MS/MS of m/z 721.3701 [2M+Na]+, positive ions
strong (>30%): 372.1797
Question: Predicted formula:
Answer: C20H23N5O
Question: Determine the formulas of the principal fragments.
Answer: 372.1797 C20H23N5NaO+
Question: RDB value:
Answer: 12
Question: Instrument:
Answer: Bruker timsTOF Pro 2
Question: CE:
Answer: 20 eV
Question: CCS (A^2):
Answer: 261.6
